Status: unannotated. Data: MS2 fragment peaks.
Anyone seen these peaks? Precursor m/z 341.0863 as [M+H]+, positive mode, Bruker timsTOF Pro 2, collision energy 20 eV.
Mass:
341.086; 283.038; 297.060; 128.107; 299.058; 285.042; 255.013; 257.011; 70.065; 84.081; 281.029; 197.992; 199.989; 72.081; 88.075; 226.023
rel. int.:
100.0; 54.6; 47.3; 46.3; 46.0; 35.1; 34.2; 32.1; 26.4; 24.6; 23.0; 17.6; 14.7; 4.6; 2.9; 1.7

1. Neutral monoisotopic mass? 340.0786
2. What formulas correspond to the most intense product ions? 297.060 C13H18BrN2O+, 255.013 C10H12BrN2O+, 128.107 C7H14NO+, 84.081 C5H10N+, 70.065 C4H8N+
3. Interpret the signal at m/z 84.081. C5H10N+
4. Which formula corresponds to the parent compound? C15H21BrN2O2
5. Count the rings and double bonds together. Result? 6
6. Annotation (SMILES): Cc1cc(Br)ccc1NC(=O)CN(CCCO)C1CC1
